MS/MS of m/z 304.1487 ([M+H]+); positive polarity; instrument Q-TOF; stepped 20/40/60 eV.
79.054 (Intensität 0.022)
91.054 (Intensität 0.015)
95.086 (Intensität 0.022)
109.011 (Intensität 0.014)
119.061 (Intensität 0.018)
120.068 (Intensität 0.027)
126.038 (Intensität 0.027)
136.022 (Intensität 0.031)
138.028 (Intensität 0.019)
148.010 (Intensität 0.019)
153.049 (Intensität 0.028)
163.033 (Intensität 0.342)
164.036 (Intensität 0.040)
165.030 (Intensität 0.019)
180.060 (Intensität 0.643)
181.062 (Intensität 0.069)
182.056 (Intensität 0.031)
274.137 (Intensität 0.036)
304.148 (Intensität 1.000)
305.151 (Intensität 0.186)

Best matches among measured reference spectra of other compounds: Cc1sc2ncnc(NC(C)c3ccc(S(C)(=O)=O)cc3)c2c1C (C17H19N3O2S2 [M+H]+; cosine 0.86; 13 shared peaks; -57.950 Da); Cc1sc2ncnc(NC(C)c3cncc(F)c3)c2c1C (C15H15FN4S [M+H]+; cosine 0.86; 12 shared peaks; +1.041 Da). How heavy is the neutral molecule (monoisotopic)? 303.1405. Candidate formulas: C11H24F2NO4P (+1.1 ppm), C16H21N3OS (+2.9 ppm), C13H25N3OS2 (-8.2 ppm), C8H20ClF2N7O (+9.3 ppm); 29 CHNOPSFCl formulas within 10 ppm. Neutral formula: C16H21N3OS. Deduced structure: Cc1c(C)sc2ncnc(NC3CCC4(CC3)COC4)c12.
